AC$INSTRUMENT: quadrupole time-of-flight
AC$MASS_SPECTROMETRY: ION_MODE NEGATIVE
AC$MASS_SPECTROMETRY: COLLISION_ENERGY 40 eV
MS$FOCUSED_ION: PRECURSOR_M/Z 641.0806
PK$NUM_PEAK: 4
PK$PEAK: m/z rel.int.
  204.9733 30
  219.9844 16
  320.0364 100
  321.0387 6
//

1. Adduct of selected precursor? [2M-H]-
2. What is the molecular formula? C12H16ClNO5S
3. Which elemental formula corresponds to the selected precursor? C24H31Cl2N2O10S2-
4. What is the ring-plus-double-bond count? 5
5. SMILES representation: CCCC(NS(=O)(=O)c1ccc(OC)c(Cl)c1)C(=O)O
6. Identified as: 2-(3-chloro-4-methoxybenzenesulfonamido)pentanoic acid
